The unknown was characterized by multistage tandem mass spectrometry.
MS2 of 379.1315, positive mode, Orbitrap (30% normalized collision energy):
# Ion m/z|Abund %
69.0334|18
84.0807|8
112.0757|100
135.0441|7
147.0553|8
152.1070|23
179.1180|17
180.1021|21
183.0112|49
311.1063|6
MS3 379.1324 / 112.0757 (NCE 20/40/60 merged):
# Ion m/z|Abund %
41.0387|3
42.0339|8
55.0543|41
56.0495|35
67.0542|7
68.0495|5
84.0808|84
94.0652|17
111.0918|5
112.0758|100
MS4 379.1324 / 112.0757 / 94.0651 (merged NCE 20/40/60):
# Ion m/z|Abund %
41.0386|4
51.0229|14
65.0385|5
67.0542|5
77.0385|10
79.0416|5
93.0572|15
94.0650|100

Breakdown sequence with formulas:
C18H23N2O5S+, minus C12H13NO4S gives C6H10NO+, minus H2O gives C6H8N+
Question: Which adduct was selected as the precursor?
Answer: [M+H]+
Question: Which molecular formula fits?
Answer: C18H22N2O5S
Question: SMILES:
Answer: O=C(NS(=O)(=O)c1ccc2c(c1)CCO2)C1CCN(C(=O)C2CC2)CC1
